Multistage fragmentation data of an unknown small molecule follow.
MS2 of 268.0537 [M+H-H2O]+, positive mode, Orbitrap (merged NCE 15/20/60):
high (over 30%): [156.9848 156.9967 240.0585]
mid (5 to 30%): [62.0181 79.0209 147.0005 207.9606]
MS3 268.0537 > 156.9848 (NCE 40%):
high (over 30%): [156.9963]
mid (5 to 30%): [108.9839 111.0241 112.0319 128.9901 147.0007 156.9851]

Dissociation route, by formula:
C13H12ClFNO2+ -(C6H9NO)-> C7H3ClFO+
Question: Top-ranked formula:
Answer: C13H13ClFNO3
Question: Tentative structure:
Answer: O=C(NC1(C(=O)O)CCCC1)c1cccc(F)c1Cl
